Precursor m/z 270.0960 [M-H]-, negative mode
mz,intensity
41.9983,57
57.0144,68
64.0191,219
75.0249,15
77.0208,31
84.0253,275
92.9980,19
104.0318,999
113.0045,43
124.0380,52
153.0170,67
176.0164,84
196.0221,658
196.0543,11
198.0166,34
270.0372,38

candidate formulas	C8H19ClFN5S (-0.4 ppm), C10H16F3NO4 (+0.5 ppm), C8H13N7O4 (+1.4 ppm); 9 CHNOPSFCl formulas within 5 ppm
formula	C10H16F3NO4
precursor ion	C10H15F3NO4-
smiles	CC(C)(C)OC(=O)NC(CCC(F)(F)F)C(=O)O
instrument	Orbitrap ID-X, MSn scans merged into one pseudo-MS2
collision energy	NCE 15/20/40/60 merged
